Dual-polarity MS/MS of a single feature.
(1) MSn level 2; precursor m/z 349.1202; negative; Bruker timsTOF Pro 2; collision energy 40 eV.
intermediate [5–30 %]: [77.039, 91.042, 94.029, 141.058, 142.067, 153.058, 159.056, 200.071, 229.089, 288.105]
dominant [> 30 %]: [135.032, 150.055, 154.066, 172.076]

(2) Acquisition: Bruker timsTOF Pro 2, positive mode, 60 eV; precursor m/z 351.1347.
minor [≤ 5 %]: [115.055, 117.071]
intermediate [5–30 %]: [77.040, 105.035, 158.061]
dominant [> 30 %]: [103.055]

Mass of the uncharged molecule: 350.1275 from 349.1202 as [M-H]-; 350.1274 from 351.1347 as [M+H]+.
{"formula": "C20H18N2O4", "fragments": "from the [M+H]+ precursor, 158.061 C10H8NO+, 105.035 C7H5O+, 77.040 C6H5+", "smiles": "COC(=O)c1ccc(NC(=O)CCc2ncc(-c3ccccc3)o2)cc1"}
